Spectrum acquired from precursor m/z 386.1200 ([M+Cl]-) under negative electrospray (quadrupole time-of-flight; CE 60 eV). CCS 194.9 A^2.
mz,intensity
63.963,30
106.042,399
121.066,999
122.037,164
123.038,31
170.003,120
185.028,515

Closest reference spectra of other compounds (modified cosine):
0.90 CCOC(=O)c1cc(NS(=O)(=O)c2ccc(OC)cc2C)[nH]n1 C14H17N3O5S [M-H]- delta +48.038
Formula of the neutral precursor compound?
C18H25NO4S
Interpreted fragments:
185.028 C8H9O3S-, 121.066 C8H9O-, 63.963 O2S-
Functional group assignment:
methoxy; sulfonamide; benzene ring
Structure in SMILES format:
S(=O)(=O)(c1ccc(OC)cc1C)N1CC2(CCOCC2)C1C1CC1
